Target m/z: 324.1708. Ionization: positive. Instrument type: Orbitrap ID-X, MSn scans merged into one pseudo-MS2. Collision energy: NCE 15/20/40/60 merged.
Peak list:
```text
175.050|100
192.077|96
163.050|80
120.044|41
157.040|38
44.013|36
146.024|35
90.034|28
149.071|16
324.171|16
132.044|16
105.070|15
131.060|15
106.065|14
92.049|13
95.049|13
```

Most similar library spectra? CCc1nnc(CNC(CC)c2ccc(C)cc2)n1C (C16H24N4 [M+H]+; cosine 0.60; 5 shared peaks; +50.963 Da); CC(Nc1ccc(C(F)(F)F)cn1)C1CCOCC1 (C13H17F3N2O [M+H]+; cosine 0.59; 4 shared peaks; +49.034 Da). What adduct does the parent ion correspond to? [M+H]+. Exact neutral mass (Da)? 323.1634. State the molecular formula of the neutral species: C19H21N3O2. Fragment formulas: 192.077 C9H10N3O2+, 175.050 C9H7N2O2+, 163.050 C8H7N2O2+, 157.040 C9H5N2O+, 120.044 C7H6NO+. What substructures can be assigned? amide, urea, benzene ring. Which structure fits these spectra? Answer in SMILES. CC1(C)CN(C(=O)Nc2cccc(C(N)=O)c2)C1c1ccccc1.
